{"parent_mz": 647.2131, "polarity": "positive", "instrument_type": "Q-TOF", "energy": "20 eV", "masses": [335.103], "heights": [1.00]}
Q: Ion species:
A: [2M+Na]+
Q: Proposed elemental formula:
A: C17H16N2O4
Q: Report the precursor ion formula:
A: C34H32N4NaO8+
